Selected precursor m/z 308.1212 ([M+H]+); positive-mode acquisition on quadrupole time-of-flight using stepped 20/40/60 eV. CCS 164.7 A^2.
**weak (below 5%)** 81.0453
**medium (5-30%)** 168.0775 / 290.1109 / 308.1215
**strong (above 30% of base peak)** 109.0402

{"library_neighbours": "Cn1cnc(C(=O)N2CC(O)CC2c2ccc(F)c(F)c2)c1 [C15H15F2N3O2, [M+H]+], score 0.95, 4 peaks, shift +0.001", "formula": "C15H15F2N3O2", "precursor_ion": "C15H16F2N3O2+", "neutral_losses": "H2O (water) to 290.1109", "smiles": "C1C(O)CN(C(=O)c2cn(C)cn2)C1c1cc(F)ccc1F", "name": "5-(2,5-difluorophenyl)-1-(1-methyl-1H-imidazole-4-carbonyl)pyrrolidin-3-ol"}
